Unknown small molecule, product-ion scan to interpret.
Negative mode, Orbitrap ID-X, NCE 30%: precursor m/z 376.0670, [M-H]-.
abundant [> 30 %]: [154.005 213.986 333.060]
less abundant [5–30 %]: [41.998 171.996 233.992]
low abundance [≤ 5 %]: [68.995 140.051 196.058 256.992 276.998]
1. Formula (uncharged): C15H15ClF3N3O3
2. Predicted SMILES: CCCCN1C(=O)NC(NC(=O)c2cccc(Cl)c2)(C(F)(F)F)C1=O
